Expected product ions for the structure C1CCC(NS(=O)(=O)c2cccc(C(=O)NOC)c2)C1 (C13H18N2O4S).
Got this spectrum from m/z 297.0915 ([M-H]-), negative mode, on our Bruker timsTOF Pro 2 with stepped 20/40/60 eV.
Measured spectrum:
strong (>30%): 265.066 [C12H13N2O3S-] 297.092 [C13H17N2O4S-]
medium (5-30%): 63.963 [O2S-] 118.029 [C7H4NO-] 133.041 148.044 [C5H10NO2S-] 181.991 [C7H4NO3S-] 201.104 223.067 [C11H13NO2S-] 249.070 [C12H13N2O2S-] 282.066 [C12H14N2O4S-]
weak (<5%): 117.045 147.035 [C5H9NO2S-] 184.007 [C7H6NO3S-] 199.087
Collision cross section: 173.0
